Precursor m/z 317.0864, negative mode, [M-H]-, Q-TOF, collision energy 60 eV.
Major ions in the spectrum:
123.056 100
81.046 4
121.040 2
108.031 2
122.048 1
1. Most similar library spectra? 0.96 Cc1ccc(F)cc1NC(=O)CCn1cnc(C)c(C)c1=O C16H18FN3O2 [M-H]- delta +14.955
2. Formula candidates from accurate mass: C10H24ClN2O3PS (+0.9 ppm), C15H12F2N4O2 (+2.7 ppm), C14H22O4S2 (-7.2 ppm), C10H15FN6O3S (+8.3 ppm), C13H20FN2O2PS (-9.5 ppm); 66 CHNOPSFCl formulas within 10 ppm
3. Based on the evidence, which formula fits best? C15H12F2N4O2
4. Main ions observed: 123.056 C6H7N2O-, 81.046 C4H5N2-
5. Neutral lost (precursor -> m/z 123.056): C9H4F2N2O
6. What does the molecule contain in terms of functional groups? benzene ring; pyrimidine; aryl fluoride
7. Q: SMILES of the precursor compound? Cc1ncn(Cc2nc(-c3ccc(F)c(F)c3)no2)c(=O)c1C
